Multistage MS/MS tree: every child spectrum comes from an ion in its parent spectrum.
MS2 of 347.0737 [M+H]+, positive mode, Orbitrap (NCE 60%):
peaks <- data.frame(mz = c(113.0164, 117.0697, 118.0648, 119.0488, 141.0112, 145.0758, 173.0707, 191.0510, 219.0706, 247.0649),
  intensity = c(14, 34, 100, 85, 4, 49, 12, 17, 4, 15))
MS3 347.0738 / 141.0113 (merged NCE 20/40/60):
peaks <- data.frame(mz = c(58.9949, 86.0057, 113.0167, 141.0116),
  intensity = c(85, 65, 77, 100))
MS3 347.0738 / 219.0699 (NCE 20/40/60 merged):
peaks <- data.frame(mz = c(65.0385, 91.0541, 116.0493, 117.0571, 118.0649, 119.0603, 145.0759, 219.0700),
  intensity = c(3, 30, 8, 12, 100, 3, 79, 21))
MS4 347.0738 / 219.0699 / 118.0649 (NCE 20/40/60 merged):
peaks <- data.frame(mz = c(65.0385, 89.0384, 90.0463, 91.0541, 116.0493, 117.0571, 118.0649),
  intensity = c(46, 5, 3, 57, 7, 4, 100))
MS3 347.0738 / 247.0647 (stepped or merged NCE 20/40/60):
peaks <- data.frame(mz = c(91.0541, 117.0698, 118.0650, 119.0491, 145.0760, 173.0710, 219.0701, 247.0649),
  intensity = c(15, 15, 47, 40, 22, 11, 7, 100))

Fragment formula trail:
C14H15N6OS2+, minus C9H10N4S gives C5H5N2OS+
C14H15N6OS2+, minus C4H4N2OS gives C10H11N4S+
C14H15N6OS2+, minus C3H4N2S gives C11H11N4OS+
{"formula": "C14H14N6OS2", "smiles": "Cc1ccc(-c2nnc(SCC(=O)Nc3nccs3)n2N)cc1"}
